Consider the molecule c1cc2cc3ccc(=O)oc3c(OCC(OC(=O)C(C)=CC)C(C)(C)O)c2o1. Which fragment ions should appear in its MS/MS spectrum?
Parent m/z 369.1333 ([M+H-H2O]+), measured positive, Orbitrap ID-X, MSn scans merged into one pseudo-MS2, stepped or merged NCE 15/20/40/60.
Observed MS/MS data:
over 30%: 55.0542 [C4H7+],83.0491 [C5H7O+],173.0236 [C10H5O3+],199.0756,201.0185 [C11H5O4+],269.0812 [C16H13O4+]
5 to 30%: 89.0386,129.0335,145.0285,157.0285 [C10H5O2+],167.1069 [C10H15O2+],199.0392 [C12H7O3+],203.0342 [C11H7O4+],227.0707 [C14H11O3+],241.0863 [C15H13O3+],369.1339 [C21H21O6+]
